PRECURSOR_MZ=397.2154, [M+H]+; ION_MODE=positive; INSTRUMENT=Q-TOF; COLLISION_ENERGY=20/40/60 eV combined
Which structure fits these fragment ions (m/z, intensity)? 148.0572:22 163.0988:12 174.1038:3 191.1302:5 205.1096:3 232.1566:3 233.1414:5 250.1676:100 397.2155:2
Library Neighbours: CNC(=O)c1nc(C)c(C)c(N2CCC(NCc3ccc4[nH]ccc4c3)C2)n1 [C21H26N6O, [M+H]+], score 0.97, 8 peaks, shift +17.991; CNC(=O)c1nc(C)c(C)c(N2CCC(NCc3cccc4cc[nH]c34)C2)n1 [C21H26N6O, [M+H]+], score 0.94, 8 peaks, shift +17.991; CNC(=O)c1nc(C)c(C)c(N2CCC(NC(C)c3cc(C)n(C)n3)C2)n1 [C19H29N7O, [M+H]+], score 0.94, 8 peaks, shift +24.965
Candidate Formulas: C20H38ClFS2 (-1.6 ppm), C21H25FN6O (+1.9 ppm), C13H26F6N6O (+2.3 ppm), C12H28F4N6O4 (-6.8 ppm); 71 CHNOPSFCl formulas within 10 ppm
Formula: C21H25FN6O
Rdbe: 12
Smiles: CNC(=O)c1nc(C)c(C)c(N2CCC(NCc3cc4c(F)cccc4[nH]3)C2)n1
